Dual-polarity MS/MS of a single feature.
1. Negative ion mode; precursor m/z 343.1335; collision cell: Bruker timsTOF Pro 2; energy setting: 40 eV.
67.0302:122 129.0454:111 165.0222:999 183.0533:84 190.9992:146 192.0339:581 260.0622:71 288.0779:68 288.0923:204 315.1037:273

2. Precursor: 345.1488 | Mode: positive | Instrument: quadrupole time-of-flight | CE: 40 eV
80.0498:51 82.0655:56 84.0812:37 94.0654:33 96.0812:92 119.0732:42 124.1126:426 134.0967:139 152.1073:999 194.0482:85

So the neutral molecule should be 344.1408 from 343.1335 as [M-H]-, 344.1415 from 345.1488 as [M+H]+.
1. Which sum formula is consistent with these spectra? C18H21ClN4O
2. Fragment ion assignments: from the [M-H]- precursor, 315.1037 C16H16ClN4O-, 288.0923 C15H15ClN3O-, 260.0622 C13H11ClN3O-, 192.0339 C9H7ClN3-, 67.0302 C3H3N2-
3. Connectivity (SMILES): O=C(Nc1cccc(Cl)c1-n1cccn1)C1CCN(C2CC2)CC1
4. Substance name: N-[3-chloro-2-(1H-pyrazol-1-yl)phenyl]-1-cyclopropylpiperidine-4-carboxamide
